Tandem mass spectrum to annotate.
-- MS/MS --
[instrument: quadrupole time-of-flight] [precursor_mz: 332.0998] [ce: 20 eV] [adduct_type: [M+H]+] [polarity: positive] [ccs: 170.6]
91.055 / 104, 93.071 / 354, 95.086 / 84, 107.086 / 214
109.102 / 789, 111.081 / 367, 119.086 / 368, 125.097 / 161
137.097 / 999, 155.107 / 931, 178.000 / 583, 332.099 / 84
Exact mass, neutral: 331.0912. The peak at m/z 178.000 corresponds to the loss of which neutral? C9H14O2. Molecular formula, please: C14H21NO4S2. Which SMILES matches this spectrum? CS(=O)(=O)c1ccsc1NC(=O)CCCC1CCOCC1.
